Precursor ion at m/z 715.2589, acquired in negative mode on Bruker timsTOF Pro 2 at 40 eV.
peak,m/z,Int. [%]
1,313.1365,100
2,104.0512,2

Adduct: [2M-H]-
Formula: C19H19FN2O4
Smiles: O=C(NC(C(=O)O)c1ccccc1)c1ccc(N2CCOCC2)c(F)c1
